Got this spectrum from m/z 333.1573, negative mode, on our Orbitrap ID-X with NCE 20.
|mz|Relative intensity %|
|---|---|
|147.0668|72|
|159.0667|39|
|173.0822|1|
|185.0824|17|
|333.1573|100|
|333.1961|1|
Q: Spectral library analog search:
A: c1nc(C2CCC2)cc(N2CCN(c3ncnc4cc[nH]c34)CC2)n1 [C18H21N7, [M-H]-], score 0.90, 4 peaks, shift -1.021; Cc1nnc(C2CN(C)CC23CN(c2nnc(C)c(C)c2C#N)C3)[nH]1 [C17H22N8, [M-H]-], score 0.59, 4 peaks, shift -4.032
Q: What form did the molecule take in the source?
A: [M-H]-
Q: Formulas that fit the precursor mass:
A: C13H23FN4O5 (-2.0 ppm), C17H18N8 (-2.6 ppm), C19H21F3N2 (-3.3 ppm), C12H26F3N2O3P (+3.8 ppm); 18 CHNOPSFCl formulas within 5 ppm
Q: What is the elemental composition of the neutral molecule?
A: C17H18N8
Q: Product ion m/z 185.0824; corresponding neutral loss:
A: C7H8N4
Q: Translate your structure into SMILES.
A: Cc1cc(N2CCN(c3ncnc4cc[nH]c34)CC2)n2nccc2n1
